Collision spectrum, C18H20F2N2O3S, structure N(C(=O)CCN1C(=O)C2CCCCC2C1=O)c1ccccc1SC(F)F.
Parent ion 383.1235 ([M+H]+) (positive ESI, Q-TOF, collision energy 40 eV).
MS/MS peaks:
[81.071, 3]
[95.050, 5]
[95.087, 3]
[110.097, 5]
[136.022, 3]
[138.092, 3]
[154.087, 32]
[162.038, 7]
[166.087, 100]
[180.103, 16]
[208.098, 48]
CCS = 188.0
